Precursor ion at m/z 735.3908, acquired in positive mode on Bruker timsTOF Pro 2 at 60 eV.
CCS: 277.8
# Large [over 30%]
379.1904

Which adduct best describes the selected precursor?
[2M+Na]+
Provide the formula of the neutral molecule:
C20H25FN4O
Which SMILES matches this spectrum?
CN1C(=O)CCC(CNC2CCc3ccc(F)cc32)C1c1cnn(C)c1
